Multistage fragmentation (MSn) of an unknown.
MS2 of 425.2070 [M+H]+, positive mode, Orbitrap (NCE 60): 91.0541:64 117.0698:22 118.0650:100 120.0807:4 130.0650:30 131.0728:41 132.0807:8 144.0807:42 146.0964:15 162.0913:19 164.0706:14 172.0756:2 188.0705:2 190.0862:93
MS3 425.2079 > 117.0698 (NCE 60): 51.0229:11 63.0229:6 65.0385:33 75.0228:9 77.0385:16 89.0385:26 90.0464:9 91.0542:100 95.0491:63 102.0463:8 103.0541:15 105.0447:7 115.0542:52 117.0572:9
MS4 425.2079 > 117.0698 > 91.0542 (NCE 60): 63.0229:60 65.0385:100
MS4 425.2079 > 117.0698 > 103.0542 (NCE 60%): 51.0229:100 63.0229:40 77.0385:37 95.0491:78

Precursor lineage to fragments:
C24H29N2O5+ -(C15H20N2O5)-> C9H9+ -(C2H2)-> C7H7+
C24H29N2O5+ -(C15H20N2O5)-> C9H9+ -(CH2)-> C8H7+
Formula: C24H28N2O5
Class: Carboxylic acids and derivatives / Amino acids, peptides, and analogues
Smiles: CCOC(=O)C(CCc1ccccc1)NC1CCc2ccccc2N(CC(=O)O)C1=O
Name: benazepril
